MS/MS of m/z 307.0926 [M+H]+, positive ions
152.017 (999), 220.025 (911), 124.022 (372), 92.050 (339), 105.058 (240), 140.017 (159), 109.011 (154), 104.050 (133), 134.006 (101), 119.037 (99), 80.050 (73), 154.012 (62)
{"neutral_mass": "306.0850", "candidate_formulas": "C12H16F2N2O3S (+1.2 ppm), C11H15FN2O7 (-3.3 ppm), C13H19ClO6 (-5.5 ppm); 67 CHNOPSFCl formulas within 10 ppm", "formula": "C12H16F2N2O3S", "precursor_ion": "C12H17F2N2O3S+", "rdbe": "5", "smiles": "CC(C)(CNc1ccccc1S(=O)(=O)C(F)F)C(N)=O", "instrument": "Bruker timsTOF Pro 2", "collision_energy": "40 eV", "ccs": "160.5"}
